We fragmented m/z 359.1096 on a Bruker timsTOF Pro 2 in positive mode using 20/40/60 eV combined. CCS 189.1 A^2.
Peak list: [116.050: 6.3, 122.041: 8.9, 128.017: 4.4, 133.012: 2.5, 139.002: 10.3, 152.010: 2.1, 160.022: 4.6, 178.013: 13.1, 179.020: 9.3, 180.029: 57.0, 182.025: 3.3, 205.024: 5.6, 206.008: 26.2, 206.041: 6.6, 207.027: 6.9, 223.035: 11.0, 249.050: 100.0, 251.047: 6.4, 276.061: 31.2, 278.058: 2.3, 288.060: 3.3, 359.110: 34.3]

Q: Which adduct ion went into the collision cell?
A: [M+H]+
Q: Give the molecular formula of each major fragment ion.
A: 249.050 C12H10FN2OS+, 206.008 C10H5FNOS+, 180.029 C9H7FNS+
Q: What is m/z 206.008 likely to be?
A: C10H5FNOS+
Q: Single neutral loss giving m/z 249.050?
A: C4H6N4
Q: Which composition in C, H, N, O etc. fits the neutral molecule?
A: C16H15FN6OS
Q: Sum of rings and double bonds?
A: 12
Q: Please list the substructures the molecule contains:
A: amide, benzene ring, thiazole, aryl fluoride
Q: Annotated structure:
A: c1cccc(-c2ncc(C(=O)NC(C)c3nnnn3C3CC3)s2)c1F
Q: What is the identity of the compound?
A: N-[1-(1-cyclopropyl-1H-1,2,3,4-tetrazol-5-yl)ethyl]-2-(2-fluorophenyl)-1,3-thiazole-5-carboxamide
